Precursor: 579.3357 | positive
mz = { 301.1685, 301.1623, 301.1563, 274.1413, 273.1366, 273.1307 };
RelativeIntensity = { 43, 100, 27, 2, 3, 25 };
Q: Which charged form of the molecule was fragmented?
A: [2M+Na]+
Q: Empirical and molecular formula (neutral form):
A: C14H22N4O2
Q: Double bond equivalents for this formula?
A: 6
Q: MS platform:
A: Bruker timsTOF Pro 2
Q: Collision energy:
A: 60 eV
Q: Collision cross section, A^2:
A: 237.0
